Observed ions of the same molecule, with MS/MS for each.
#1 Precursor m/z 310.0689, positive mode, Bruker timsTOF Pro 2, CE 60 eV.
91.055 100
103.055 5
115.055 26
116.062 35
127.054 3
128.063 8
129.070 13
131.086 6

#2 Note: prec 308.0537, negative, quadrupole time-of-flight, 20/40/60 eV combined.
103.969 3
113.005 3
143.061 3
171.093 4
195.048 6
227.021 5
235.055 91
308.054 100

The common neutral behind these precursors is 309.0616 from 310.0689 as [M+H]+; 309.0610 from 308.0537 as [M-H]-.
{"formula": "C13H15N3O2S2", "fragments": "from the [M-H]- precursor, 195.048 C10H11O2S-", "smiles": "Cc1nnc(NS(=O)(=O)c2ccc3c(c2)CCCC3)s1"}
